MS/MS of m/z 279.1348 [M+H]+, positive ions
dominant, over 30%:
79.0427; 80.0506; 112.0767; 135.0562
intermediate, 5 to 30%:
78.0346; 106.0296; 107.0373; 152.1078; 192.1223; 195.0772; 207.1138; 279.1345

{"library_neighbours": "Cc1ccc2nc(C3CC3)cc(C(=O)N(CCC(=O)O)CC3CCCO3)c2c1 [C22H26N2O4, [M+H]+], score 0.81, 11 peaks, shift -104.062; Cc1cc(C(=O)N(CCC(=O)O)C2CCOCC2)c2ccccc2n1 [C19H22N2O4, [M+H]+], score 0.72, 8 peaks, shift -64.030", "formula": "C14H18N2O4", "smiles": "O=C(O)CCN(CC1CCCO1)C(=O)c1ccncc1", "instrument": "Bruker timsTOF Pro 2", "collision_energy": "40 eV", "ccs": "166.8"}
